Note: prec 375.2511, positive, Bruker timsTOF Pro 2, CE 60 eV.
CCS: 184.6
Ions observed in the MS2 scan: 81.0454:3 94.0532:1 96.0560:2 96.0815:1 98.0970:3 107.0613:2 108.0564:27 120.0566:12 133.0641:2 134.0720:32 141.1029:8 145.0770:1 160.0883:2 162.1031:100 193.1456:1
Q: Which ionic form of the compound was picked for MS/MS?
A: [M+H]+
Q: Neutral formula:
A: C19H30N6O2
Q: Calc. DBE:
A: 8
Q: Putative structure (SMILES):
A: CC(=O)N1CCCC(CNC(=O)N(C)C2CCCN(c3cccnn3)C2)C1
